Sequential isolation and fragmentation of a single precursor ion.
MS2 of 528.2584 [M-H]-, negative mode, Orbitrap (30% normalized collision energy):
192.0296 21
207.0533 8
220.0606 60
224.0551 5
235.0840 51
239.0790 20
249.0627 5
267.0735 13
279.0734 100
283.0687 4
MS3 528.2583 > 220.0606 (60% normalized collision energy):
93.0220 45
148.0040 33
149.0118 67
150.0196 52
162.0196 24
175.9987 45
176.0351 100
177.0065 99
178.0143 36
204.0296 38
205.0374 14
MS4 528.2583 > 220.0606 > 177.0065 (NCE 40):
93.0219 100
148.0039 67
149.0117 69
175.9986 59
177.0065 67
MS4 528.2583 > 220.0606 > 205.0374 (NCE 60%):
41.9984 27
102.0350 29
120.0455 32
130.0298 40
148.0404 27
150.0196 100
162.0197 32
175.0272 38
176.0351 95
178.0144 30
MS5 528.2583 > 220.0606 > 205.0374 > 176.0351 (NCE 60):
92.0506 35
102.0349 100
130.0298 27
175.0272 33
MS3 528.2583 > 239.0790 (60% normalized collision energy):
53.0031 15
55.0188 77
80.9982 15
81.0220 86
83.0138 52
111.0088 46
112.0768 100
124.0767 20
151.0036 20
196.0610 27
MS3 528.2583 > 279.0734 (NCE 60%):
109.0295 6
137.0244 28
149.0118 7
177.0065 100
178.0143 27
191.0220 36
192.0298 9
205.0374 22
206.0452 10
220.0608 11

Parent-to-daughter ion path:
C29H38NO8- -(C18H28O4)-> C11H10NO4- -(C3H7)-> C8H3NO4-
C29H38NO8- -(C18H28O4)-> C11H10NO4- -(CH3)-> C10H7NO4- -(CHO)-> C9H6NO3-
C29H38NO8- -(C16H25O2)-> C13H13NO6-
Molecular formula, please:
C29H39NO8
Class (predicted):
Amino acids, peptides, and analogues
Translate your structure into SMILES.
COc1cc2c(c(O)c1OCC=C(C)CCC=C(C)CCC=C(C)C)CN(C(CCC(=O)O)C(=O)O)C2=O
